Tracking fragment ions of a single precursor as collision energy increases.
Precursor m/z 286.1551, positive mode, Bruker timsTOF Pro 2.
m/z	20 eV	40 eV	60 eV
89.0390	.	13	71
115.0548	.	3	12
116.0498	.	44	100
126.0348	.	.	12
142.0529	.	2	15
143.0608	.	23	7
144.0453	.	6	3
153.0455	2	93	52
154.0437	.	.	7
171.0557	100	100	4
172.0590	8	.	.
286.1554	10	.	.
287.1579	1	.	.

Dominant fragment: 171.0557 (C10H7N2O+) at low energy, 116.0498 (C8H6N+) at high energy.
ADDUCT	[M+H]+
FRAGMENTS	171.0557 C10H7N2O+, 153.0455 C10H5N2+, 143.0608 C9H7N2+, 142.0529 C9H6N2+, 126.0348 C9H4N+, 116.0498 C8H6N+, 89.0390 C7H5+
FORMULA	C16H19N3O2
SMILES	CC1CN(C(=O)c2ccccc2-c2cn[nH]c2)CCCO1
